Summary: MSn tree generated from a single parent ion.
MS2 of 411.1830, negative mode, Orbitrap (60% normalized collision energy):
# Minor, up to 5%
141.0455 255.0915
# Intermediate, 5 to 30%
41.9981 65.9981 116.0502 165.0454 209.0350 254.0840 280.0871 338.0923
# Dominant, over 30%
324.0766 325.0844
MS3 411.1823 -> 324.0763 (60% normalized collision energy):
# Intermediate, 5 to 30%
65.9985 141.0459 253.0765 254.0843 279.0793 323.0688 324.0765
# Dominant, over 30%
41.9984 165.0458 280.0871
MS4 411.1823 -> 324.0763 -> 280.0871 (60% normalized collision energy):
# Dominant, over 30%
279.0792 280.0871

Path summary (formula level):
C25H23N4O2- -(C5H13N)-> C20H10N3O2- -(CO2)-> C19H10N3-
Adduct	[M-H]-
Formula	C25H24N4O2
Class	Indoles and derivatives / N-alkylindoles
Name	bisindolylmaleimide i
Smiles	CN(C)CCCn1cc(C2=C(c3c[nH]c4ccccc34)C(=O)NC2=O)c2ccccc21
